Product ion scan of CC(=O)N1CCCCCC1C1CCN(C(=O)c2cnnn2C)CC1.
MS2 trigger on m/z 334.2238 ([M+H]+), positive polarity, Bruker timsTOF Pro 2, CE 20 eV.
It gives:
98.097		2
209.166		15
223.181		3
225.197		23
251.176		9
278.223		2
306.218		42
334.224		100
CCS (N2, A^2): 179.0
